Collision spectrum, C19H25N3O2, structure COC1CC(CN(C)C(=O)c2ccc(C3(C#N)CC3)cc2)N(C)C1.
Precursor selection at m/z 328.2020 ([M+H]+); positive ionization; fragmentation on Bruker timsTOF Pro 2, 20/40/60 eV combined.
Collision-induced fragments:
[81.0578,49] = C5H7N+,
[82.0653,59] = C5H8N+,
[94.0657,85] = C6H8N+,
[96.0815,279] = C6H10N+,
[115.0550,208] = C9H7+,
[128.1079,560] = C7H14NO+,
[141.0579,56] = C10H7N+,
[142.0656,80] = C10H8N+,
[170.0608,320] = C11H8NO+,
[296.1760,55] = C18H22N3O+,
[328.2027,999] = C19H26N3O2+
Collision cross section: 187.4
